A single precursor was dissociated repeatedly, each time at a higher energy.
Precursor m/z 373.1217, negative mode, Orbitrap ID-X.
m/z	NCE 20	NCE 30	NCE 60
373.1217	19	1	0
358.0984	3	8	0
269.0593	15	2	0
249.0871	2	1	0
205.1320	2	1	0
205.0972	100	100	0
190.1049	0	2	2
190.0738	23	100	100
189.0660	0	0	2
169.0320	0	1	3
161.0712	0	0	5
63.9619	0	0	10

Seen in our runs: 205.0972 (C11H13N2O2-) tops the low-energy scan, 190.0738 (C10H10N2O2-) tops the high-energy scan.
Q: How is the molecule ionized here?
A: [M-H]-
Q: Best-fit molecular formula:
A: C19H22N2O4S
Q: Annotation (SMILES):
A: COc1ccc(NS(=O)(=O)CCc2ccccc2)cc1N1CCCC1=O
